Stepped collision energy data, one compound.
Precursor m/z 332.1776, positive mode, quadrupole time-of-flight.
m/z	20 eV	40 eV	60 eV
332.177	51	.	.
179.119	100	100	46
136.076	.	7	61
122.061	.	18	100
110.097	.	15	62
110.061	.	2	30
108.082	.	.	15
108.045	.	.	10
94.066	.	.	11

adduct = [M+H]+
fragments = 110.097 C7H12N+, 110.061 C6H8NO+, 94.066 C6H8N+
formula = C18H22FN3O2
smiles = Cc1ccc(NC(=O)C(C)N2CCC(c3ncco3)CC2)cc1F
name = N-(3-fluoro-4-methylphenyl)-2-[4-(1,3-oxazol-2-yl)piperidin-1-yl]propanamide
